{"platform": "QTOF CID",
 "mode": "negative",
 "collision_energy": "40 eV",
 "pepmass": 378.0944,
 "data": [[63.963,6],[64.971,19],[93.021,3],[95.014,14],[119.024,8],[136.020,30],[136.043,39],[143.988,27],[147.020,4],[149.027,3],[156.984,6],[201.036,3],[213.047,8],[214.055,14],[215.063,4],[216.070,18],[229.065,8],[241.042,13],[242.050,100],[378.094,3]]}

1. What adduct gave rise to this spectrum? [M-H]-
2. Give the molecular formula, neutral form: C17H18FN3O4S
3. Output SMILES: CCN(CC)S(=O)(=O)c1ccc(=O)n(Cc2nc3cc(F)ccc3o2)c1
